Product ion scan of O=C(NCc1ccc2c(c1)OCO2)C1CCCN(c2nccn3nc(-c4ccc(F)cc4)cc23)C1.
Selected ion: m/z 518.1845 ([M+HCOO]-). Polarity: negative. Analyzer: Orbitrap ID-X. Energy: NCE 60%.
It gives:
Product m/z | 44.9977 | 121.0292 | 148.0398 | 227.0728 | 232.0969 | 253.0885 | 295.1356
abundance | 100 | 3 | 5 | 43 | 20 | 21 | 38
ann | CHO2- | C7H5O2- | C8H6NO2- | - | C13H14NO3- | - | -
